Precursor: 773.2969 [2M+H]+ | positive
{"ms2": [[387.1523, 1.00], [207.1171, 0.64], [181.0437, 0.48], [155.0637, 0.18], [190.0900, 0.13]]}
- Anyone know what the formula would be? C16H26N4O3S2
- Identify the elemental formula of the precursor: C32H53N8O6S4+
- Name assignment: 1-[1-(propane-1-sulfonyl)piperidin-4-yl]-3-(4,5,6,7-tetrahydro-1,3-benzothiazol-2-yl)urea
- 2D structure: CCCS(=O)(=O)N1CCC(NC(=O)Nc2nc3c(s2)CCCC3)CC1
- MS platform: Bruker timsTOF Pro 2
- Which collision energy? stepped 20/40/60 eV
- Collision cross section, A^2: 276.3
